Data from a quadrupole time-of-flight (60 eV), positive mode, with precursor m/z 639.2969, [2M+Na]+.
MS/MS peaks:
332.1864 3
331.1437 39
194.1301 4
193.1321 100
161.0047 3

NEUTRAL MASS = 308.1536
PRECURSOR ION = C32H42F2N4NaO6+
FRAGMENTS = 193.1321 C9H18N2NaO+
FORMULA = C16H21FN2O3
RDBE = 7
GROUPS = amide, phenol, benzene ring, piperidine, aryl fluoride
SMILES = c1(F)cccc(O)c1C(=O)N1CCCC(NC(=O)C(C)C)C1
